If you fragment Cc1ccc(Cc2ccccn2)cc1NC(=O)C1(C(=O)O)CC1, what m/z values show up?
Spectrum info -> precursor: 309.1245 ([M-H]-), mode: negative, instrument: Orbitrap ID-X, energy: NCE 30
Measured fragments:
{197.108, 35}
{247.123, 6}
{265.134, 100}
